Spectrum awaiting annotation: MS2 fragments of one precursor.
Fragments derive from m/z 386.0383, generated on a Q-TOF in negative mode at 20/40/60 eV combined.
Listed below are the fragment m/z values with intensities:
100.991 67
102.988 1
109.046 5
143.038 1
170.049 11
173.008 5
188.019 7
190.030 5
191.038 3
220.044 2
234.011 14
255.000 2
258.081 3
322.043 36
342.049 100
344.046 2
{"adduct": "[M-H]-", "neutral_losses": "CO2 (carbon dioxide) to 342.049", "formula": "C15H15ClFN3O4S", "groups": "carboxylic acid; sulfonamide; benzene ring; pyrrolidine; pyrazole; aryl fluoride; aryl chloride", "smiles": "Cc1cc(C(=O)O)c(F)c(S(=O)(=O)N2CCC(n3cc(Cl)cn3)C2)c1"}
